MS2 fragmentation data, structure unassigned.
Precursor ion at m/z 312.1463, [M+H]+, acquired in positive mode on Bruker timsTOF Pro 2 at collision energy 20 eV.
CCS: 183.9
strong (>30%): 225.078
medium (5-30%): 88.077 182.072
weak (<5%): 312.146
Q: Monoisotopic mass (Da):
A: 311.1382
Q: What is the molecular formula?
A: C16H17N5O2
Q: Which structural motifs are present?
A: nitrile, urea, benzene ring, morpholine, imidazole
Q: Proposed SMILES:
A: N#Cc1cccc(-c2c[nH]c(CNC(=O)N3CCOCC3)n2)c1
Q: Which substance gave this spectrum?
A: N-{[4-(3-cyanophenyl)-1H-imidazol-2-yl]methyl}morpholine-4-carboxamide
